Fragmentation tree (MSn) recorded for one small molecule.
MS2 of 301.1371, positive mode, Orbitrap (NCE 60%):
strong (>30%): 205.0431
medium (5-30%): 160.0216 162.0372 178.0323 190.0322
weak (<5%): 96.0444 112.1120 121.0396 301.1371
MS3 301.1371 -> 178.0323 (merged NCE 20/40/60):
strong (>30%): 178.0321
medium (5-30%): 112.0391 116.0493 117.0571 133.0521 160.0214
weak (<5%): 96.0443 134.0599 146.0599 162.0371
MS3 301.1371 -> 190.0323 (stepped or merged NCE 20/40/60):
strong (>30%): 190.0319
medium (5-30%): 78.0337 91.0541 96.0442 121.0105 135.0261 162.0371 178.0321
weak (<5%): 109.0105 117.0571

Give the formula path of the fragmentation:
C17H21N2OS+ -(C7H13N)-> C10H8NOS+
Give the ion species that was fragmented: [M+H]+. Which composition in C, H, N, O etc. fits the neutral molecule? C17H20N2OS. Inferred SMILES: O=C(NC1CCCCCC1)c1ccc(-c2ccsc2)nc1.
